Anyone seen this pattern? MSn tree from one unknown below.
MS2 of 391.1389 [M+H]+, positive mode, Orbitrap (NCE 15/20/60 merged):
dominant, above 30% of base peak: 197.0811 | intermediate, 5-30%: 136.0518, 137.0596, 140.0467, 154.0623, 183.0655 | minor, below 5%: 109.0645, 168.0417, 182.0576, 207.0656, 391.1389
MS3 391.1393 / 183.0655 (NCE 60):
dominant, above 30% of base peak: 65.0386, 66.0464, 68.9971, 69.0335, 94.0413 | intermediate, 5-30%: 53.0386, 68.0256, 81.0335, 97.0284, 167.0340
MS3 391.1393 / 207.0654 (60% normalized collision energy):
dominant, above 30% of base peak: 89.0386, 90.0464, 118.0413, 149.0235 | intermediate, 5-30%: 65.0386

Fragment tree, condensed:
C20H23O8+, minus C11H12O4 gives C9H11O4+
C20H23O8+, minus C9H12O4 gives C11H11O4+
Candidate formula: C20H22O8. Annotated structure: COc1cc2c(c(OC)c1OC)OCC1c3cc(O)c(OC)c(OC)c3OC21. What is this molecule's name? challenge-224.
